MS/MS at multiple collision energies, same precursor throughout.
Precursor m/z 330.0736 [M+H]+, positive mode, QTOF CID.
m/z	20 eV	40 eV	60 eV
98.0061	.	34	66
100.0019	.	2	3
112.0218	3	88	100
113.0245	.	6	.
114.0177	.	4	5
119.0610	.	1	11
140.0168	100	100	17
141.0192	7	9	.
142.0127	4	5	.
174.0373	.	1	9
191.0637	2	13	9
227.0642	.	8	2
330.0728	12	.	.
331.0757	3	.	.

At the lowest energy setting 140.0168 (C6H6NOS+) is the base peak; at the highest, 112.0218 (C5H6NS+) is.
Assign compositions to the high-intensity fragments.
140.0168 C6H6NOS+, 112.0218 C5H6NS+, 98.0061 C4H4NS+
Formula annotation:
C16H15N3OS2
Translate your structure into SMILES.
Cc1csc(-c2ccc(NC(=O)CCc3nccs3)cc2)n1
